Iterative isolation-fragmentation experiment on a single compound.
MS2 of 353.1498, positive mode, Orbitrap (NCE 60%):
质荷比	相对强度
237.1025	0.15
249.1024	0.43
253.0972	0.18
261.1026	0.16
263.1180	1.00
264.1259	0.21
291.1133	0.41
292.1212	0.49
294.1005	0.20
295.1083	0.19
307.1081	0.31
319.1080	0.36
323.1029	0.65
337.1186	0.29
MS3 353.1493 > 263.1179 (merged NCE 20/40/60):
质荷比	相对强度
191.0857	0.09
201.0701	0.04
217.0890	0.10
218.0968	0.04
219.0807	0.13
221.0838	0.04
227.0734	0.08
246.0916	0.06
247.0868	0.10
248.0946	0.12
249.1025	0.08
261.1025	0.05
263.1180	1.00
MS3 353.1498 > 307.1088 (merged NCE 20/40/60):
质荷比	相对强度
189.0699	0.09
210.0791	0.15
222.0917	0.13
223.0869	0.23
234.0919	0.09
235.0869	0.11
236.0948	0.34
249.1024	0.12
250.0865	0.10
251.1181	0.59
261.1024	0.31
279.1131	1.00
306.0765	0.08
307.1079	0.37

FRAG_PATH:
C20H21N2O4+ -(C3H6O3)-> C17H15N2O+
C20H21N2O4+ -(C2H6O)-> C18H15N2O3+
Give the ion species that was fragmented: [M+H]+. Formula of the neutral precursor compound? C20H20N2O4. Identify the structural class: Pyridines and derivatives / Phenylpyridines. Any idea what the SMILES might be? COc1cc(-c2cc(-c3cccc(O)c3)cnc2N)cc(OC)c1OC.
